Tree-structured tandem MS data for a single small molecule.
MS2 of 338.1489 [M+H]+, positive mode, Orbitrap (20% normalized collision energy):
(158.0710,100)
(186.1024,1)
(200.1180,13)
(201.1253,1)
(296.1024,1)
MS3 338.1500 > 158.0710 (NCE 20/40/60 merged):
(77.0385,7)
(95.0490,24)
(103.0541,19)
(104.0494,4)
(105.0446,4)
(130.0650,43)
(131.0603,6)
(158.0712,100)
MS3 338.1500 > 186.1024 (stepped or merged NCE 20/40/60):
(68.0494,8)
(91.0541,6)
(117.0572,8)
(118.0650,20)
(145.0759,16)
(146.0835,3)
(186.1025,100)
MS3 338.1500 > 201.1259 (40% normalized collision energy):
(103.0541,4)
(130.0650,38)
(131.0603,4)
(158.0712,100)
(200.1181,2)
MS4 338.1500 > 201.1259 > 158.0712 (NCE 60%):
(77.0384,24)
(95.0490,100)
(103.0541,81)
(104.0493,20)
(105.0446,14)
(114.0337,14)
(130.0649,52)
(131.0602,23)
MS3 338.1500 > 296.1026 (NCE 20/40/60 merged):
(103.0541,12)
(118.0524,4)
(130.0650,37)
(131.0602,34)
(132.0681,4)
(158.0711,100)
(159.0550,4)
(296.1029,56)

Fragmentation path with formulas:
C19H20N3O3+ -(C10H12O3)-> C9H8N3+
C19H20N3O3+ -(C8H8O3)-> C11H12N3+
C19H20N3O3+ -(C7H5O3)-> C12H15N3+ -(C3H7)-> C9H8N3+
C19H20N3O3+ -(C3H6)-> C16H14N3O3+
formula	C19H19N3O3
smiles	CC(C)n1nccc1-c1ncccc1COc1cccc(O)c1C=O
name	Voxelotor
